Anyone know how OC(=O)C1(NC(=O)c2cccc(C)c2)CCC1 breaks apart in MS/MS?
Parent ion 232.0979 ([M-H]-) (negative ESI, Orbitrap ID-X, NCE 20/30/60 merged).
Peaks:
**ABUNDANT [>30%]** 232.097	160.076
**LESS ABUNDANT [5-30%]** 204.066	188.107	133.066	41.998
